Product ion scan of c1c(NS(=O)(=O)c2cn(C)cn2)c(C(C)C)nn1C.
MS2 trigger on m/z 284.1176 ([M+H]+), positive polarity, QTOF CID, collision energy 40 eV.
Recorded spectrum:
mz:83.061 | height:100 | assignment:C4H7N2+
mz:138.103 | height:65 | assignment:C7H12N3+
mz:97.076 | height:14
mz:80.050 | height:11
mz:122.071 | height:10 | assignment:C6H8N3+
mz:82.053 | height:6 | assignment:C4H6N2+
mz:108.056 | height:5
mz:110.072 | height:5
mz:124.088 | height:4 | assignment:C6H10N3+
mz:96.056 | height:4 | assignment:C4H6N3+
mz:123.080 | height:3
mz:69.045 | height:3 | assignment:C3H5N2+
mz:96.069 | height:3
mz:176.093 | height:3
mz:149.082 | height:3
mz:204.125 | height:3
CCS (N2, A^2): 165.7
